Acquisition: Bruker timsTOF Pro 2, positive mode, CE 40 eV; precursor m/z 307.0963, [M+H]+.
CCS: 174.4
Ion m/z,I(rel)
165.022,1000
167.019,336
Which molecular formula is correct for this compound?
C14H15ClN4O2
Interpret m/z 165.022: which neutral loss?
C6H10N2O2
Tentative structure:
COC(C)(C)c1noc(Cc2c[nH]c3nccc(Cl)c23)n1
